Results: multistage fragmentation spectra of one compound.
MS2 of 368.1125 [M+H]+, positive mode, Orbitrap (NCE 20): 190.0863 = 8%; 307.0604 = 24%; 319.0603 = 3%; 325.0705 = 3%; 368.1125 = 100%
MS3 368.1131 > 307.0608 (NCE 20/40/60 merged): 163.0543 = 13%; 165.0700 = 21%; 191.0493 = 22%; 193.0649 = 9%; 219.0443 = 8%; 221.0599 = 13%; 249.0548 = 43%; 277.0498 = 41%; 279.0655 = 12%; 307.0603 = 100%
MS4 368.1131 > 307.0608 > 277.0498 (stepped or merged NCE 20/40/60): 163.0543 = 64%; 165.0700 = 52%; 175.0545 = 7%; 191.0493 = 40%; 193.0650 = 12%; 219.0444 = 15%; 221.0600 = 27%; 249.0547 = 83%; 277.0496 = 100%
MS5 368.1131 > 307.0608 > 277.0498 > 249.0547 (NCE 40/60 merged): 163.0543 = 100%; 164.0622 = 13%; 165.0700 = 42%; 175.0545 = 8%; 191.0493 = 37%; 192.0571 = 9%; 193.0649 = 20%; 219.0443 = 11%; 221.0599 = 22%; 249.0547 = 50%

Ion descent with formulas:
C20H18NO6+ -(C2H7NO)-> C18H11O5+ -(CH2O)-> C17H9O4+ -(CO)-> C16H9O3+
Formula	C20H17NO6
Name	bicuculline
Smiles	CN1CCc2cc3c(cc2C1C1OC(=O)c2c1ccc1c2OCO1)OCO3
Main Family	Papaveraceae
